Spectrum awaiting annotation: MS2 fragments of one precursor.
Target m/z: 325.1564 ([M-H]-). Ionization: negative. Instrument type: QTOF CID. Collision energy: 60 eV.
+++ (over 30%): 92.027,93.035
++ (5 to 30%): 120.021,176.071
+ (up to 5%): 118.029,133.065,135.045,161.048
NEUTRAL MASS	326.1630
FORMULA	C19H22N2O3
RDBE	10
SMILES	CC(Oc1ccc(C(=O)NC(C)(C)C(N)=O)cc1)c1ccccc1
NAME	2-methyl-2-{[4-(1-phenylethoxy)phenyl]formamido}propanamide
